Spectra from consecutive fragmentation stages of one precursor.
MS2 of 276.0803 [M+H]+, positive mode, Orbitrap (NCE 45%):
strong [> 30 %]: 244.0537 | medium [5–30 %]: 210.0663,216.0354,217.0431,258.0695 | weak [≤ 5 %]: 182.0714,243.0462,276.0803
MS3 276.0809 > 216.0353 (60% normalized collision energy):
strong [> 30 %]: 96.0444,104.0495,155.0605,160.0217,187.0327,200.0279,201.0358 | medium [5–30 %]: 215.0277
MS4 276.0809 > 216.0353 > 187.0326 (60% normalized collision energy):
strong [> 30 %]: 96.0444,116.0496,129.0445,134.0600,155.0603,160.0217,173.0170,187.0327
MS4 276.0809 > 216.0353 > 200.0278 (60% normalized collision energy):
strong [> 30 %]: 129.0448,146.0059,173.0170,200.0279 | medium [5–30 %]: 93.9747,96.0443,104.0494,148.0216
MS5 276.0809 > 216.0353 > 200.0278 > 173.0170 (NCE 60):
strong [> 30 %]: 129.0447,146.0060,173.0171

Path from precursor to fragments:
C13H14N3O2S+ -(C2H6NO)-> C11H8N2OS+ -(CHO)-> C10H7N2S+
Formula: C13H13N3O2S
Class: Bipyridines and oligopyridines
Smiles: COc1cc(-c2ccccn2)nc(C=NO)c1SC
Name: Collismycin A
